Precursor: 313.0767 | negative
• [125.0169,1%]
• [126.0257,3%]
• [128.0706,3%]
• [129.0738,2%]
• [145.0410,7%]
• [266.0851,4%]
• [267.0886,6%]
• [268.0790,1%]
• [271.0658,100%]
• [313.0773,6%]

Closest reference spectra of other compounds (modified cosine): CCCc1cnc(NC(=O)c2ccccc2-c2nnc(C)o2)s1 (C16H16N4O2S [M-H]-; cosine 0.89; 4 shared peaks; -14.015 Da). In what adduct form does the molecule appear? [M-H]-. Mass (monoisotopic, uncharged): 314.0837. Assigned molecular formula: C15H14N4O2S. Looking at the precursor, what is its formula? C15H13N4O2S-. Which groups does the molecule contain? amide; benzene ring; thiazole. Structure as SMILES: Cc1nnc(-c2ccccc2C(=O)Nc2nc(C)c(C)s2)o1. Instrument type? Bruker timsTOF Pro 2. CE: 20 eV. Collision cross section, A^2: 244.7.
